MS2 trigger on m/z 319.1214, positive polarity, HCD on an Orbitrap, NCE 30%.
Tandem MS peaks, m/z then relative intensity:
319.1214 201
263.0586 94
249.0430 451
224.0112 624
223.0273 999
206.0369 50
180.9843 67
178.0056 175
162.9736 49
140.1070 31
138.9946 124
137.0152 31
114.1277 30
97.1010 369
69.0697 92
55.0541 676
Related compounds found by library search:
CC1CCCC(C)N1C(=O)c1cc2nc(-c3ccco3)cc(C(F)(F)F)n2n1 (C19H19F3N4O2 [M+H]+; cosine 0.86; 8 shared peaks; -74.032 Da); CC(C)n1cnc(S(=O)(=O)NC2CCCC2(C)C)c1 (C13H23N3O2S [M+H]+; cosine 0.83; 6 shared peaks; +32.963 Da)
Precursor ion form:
[M+H]+
Determine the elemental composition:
C17H19ClN2O2
Substructures:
amide; benzene ring; piperidine; aryl chloride
Deduced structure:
CC1CCCC(C)N1C(=O)c1cc(-c2ccccc2Cl)on1
